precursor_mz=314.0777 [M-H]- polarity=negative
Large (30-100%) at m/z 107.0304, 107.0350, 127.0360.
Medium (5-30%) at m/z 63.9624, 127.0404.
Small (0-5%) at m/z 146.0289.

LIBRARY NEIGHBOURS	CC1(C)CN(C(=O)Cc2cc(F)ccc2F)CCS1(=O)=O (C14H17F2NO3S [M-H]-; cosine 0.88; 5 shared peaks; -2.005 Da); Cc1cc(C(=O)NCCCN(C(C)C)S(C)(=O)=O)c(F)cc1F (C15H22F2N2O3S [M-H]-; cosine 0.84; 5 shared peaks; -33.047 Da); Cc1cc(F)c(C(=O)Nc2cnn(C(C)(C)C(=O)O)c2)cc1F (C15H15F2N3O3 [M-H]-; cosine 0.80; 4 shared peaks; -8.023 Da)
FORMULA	C13H15F2N3O2S
FRAGMENTS	127.0360 C7H5F2-; 107.0304 C7H4F-; 63.9624 O2S-
GROUPS	sulfonamide, benzene ring, pyrazole, aryl fluoride
SMILES	Cc1cc(S(=O)(=O)Nc2ccn(C(C)C)n2)c(F)cc1F
INSTRUMENT	Bruker timsTOF Pro 2
COLLISION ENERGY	60 eV
CCS	169.7
